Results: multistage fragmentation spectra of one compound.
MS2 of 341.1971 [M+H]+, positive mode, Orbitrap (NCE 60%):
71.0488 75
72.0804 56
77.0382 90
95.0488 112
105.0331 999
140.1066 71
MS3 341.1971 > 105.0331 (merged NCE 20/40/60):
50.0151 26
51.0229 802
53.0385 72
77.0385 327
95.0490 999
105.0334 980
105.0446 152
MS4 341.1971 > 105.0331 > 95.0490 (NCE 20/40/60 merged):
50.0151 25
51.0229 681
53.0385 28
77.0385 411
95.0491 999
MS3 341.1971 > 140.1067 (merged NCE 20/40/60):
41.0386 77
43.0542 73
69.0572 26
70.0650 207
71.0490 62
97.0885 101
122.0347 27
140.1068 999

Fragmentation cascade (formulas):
C19H25N4O2+ -(C12H20N4O)-> C7H5O+
C19H25N4O2+ -(C11H11N3O)-> C8H14NO+
Composition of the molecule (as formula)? C19H24N4O2. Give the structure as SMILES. O=C(Nc1cn[nH]c1C1CCCN(C2CCOC2)C1)c1ccccc1. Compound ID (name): N-{3-[1-(oxolan-3-yl)piperidin-3-yl]-1H-pyrazol-4-yl}benzamide.
